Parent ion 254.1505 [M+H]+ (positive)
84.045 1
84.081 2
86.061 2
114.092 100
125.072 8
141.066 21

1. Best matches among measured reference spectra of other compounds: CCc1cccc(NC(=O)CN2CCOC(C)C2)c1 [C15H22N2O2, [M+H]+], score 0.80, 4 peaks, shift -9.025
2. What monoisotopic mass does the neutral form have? 253.1426
3. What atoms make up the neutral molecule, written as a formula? C12H19N3O3
4. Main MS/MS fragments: 141.066 C6H9N2O2+, 125.072 C6H9N2O+, 114.092 C6H12NO+
5. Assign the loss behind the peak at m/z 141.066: C6H11NO
6. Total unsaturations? 5
7. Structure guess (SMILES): CC1COCCN1Cc1cc(=O)n(C)c(=O)n1C
8. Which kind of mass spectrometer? Bruker timsTOF Pro 2
9. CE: 40 eV
10. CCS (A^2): 161.3
